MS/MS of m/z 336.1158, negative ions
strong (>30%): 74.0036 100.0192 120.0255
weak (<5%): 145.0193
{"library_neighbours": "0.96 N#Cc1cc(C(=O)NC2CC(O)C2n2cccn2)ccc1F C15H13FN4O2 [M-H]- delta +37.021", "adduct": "[M-H]-", "formula": "C19H16FN3O2", "fragments": "120.0255 C7H3FN-; 100.0192 C7H2N-", "rdbe": "13", "smiles": "c1cccc(C2NC(=O)CCC2NC(=O)c2ccc(F)c(C#N)c2)c1", "instrument": "Bruker timsTOF Pro 2", "collision_energy": "60 eV", "ccs": "180.8"}
